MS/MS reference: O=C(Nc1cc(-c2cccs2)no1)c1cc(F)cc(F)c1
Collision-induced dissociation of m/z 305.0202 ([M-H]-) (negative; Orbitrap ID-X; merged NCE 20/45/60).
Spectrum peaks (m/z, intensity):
41.998 4
120.025 3
138.016 3
152.032 6
194.029 3
196.021 25
305.020 100
